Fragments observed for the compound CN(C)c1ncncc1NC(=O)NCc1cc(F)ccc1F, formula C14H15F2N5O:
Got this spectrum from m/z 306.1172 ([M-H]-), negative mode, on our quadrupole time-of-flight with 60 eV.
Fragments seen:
135.0669=9, 122.0616=22, 113.0202=6, 108.0568=7, 107.0494=20, 106.0408=4, 94.0417=100, 67.0316=10
CCS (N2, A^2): 170.8
